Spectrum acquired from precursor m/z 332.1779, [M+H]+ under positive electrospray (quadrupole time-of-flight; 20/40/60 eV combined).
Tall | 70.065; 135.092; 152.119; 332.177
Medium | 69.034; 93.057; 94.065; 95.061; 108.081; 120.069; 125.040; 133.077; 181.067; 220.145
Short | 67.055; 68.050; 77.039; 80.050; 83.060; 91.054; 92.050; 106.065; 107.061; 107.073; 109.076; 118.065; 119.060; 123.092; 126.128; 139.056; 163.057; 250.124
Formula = C18H22FN3O2
Smiles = Cn1cc(C2CCCN2C(=O)CCCOc2ccccc2F)cn1
